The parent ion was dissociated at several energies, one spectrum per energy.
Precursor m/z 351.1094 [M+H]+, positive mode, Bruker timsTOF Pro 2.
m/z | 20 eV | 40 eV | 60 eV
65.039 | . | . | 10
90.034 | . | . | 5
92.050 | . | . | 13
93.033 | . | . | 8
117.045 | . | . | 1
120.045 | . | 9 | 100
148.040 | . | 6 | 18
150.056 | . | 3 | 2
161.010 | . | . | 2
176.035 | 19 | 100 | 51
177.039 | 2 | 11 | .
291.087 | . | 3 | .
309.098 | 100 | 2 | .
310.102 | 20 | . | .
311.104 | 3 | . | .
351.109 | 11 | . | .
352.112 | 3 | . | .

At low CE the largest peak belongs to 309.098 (C16H13N4O3+); by high CE, 120.045 (C7H6NO+) is largest.
- Which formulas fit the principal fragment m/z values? 309.098 C16H13N4O3+, 176.035 C9H6NO3+, 148.040 C8H6NO2+, 120.045 C7H6NO+, 92.050 C6H6N+
- Chemical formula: C18H14N4O4
- Top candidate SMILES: Cc1nc(-c2cccc(NC(=O)c3cccc4c3oc(=O)n4C)c2)no1
